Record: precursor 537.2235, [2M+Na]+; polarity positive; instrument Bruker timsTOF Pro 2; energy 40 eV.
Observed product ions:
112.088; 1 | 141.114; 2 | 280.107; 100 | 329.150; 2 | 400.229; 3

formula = C14H15N3O2
groups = amide, benzene ring, pyrrolidine
smiles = Cc1nc(-c2cccc(C(=O)N3CCCC3)c2)no1
name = 5-methyl-3-[3-(pyrrolidine-1-carbonyl)phenyl]-1,2,4-oxadiazole
